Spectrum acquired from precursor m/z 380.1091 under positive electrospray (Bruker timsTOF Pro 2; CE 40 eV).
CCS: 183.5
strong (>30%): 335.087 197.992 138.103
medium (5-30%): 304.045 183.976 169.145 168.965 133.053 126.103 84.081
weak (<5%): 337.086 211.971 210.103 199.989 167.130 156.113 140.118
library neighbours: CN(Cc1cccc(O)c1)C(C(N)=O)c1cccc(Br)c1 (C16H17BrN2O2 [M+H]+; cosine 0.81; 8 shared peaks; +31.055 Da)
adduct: [M+H]+
formula: C16H22BrN5O
precursor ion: C16H23BrN5O+
neutral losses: CH3NO (formamide (or NH3 + CO)) to 335.087
smiles: CN(Cc1n[nH]c(C(C)(C)C)n1)C(C(N)=O)c1cccc(Br)c1
